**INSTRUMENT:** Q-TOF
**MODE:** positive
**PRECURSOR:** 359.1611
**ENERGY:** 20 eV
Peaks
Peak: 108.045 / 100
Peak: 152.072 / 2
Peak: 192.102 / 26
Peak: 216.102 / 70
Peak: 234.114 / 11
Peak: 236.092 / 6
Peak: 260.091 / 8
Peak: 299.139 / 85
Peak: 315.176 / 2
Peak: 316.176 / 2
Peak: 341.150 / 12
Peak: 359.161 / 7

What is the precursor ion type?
[M+H]+
What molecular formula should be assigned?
C19H22N2O5
Identify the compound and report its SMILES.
COc1cc2c(cc1OC)C(CC(=O)O)N(C(=O)c1cccn1C)CC2
